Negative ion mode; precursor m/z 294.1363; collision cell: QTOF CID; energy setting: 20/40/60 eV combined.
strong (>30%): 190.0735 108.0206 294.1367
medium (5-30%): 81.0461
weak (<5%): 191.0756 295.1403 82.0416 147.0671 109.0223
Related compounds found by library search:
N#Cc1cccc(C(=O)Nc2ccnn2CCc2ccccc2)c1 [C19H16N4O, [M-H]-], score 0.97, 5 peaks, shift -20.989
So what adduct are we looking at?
[M-H]-
Candidate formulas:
C16H17N5O (+0.9 ppm), C16H25NS2 (+2.5 ppm), C13H18FN5O2 (-3.0 ppm); 19 CHNOPSFCl formulas within 10 ppm
Assigned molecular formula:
C16H17N5O
Which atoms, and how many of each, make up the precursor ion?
C16H16N5O-
Structural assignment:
c1(C)cc(C(=O)Nc2ccnn2CCc2ccccc2)[nH]n1
